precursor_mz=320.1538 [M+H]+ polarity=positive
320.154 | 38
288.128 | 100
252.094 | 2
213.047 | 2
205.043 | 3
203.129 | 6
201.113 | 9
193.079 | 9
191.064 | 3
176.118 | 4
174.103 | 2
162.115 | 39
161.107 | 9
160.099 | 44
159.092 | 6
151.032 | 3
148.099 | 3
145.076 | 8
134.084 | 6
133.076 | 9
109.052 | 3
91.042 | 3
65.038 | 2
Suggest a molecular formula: C15H21N5OS
Which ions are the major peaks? 288.128 C14H18N5S+; 162.115 C10H14N2+; 161.107 C10H13N2+; 160.099 C10H12N2+; 133.076 C8H9N2+
What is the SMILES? COC(C)c1nsc(NCc2ccnc(N3CCCC3)c2)n1
MS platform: Orbitrap ID-X, MSn scans merged into one pseudo-MS2
Which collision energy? NCE 20/30/40/60 merged
